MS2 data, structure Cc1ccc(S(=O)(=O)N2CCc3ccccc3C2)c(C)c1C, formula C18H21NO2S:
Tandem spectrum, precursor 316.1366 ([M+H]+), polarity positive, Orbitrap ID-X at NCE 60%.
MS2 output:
79.0537;0.07
91.0538;0.39
93.0695;0.06
95.0124;0.06
103.0538;0.06
104.0616;0.05
105.0694;0.05
117.0696;0.12
119.0851;1.00
130.0646;0.05
132.0804;0.44
137.0954;0.05
145.0645;0.05
155.0486;0.20
